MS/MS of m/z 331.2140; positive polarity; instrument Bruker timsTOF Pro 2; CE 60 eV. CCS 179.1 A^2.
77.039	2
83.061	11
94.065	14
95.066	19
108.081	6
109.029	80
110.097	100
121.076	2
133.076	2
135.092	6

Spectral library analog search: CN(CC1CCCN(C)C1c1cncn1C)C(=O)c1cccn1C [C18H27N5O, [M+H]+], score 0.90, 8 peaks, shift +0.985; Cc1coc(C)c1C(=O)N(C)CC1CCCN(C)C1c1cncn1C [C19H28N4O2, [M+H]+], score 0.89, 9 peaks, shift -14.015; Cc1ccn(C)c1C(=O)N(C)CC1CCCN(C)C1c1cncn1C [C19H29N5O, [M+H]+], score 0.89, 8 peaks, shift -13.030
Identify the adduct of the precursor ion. [M+H]+
What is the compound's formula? C18H26N4O2
functional_groups: amide, tertiary amine, piperidine, furan, imidazole
Give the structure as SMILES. Cc1occc1C(=O)N(C)CC1CCCN(C)C1c1cncn1C
